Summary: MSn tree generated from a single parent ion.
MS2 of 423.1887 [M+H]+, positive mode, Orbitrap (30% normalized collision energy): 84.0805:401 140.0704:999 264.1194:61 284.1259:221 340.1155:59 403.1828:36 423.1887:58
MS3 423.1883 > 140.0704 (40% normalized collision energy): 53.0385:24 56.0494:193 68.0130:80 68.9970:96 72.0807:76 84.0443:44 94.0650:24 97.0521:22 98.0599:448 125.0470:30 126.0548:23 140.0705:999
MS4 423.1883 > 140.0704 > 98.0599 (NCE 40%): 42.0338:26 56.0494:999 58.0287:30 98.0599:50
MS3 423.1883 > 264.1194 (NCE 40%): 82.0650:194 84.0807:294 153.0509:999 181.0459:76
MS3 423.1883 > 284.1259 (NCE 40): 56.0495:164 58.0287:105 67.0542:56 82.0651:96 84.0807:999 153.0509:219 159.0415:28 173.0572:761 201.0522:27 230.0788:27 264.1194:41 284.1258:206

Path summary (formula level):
C22H26F3N2O3+ -(C15H16F3NO)-> C7H10NO2+ -(C2H2O)-> C5H8NO+
C22H26F3N2O3+ -(C7H10FNO2)-> C15H16F2NO+
C22H26F3N2O3+ -(C7H9NO2)-> C15H17F3NO+
Formula: C22H25F3N2O3
Smiles: Cc1cc(OC2CCN(C(=O)CCc3ccc(C(F)(F)F)cc3)CC2)cc(=O)n1C
